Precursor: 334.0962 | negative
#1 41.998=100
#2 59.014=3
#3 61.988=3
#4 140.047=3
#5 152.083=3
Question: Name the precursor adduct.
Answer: [M-H]-
Question: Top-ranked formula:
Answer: C16H18ClN3O3
Question: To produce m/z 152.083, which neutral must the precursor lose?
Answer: C9H7ClO2
Question: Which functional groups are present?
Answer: carboxylic acid, amide, benzene ring, pyrazole, aryl chloride
Question: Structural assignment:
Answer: n1(C)nc(C)c(C(=O)NC(CC(=O)O)c2cccc(Cl)c2)c1C
Question: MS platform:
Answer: Orbitrap ID-X
Question: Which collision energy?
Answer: NCE 60%
